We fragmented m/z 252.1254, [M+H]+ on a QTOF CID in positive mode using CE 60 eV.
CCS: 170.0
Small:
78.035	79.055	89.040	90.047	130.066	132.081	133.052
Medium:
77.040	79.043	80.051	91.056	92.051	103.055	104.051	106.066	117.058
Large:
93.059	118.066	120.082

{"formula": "C14H13N5", "rdbe": "11", "name": "5-[3-(pyridin-4-yl)pyrrolidin-1-yl]pyrazine-2-carbonitrile", "smiles": "C1CC(c2ccncc2)CN1c1cnc(C#N)cn1"}
